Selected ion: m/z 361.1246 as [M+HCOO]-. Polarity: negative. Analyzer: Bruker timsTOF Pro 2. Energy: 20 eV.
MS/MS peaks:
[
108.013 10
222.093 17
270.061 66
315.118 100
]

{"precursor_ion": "C15H22FN2O5S-", "fragments": "315.118 C14H20FN2O3S-, 270.061 C12H13FNO3S-, 108.013 C2H6NO2S-", "neutral_losses": "CH2O2 (formic acid from the adduct) to 315.118", "formula": "C14H21FN2O3S", "rdbe": "5", "smiles": "Cc1cc(CCNC(=O)CCS(=O)(=O)N(C)C)ccc1F", "name": "3-(dimethylsulfamoyl)-N-[2-(4-fluoro-3-methylphenyl)ethyl]propanamide"}
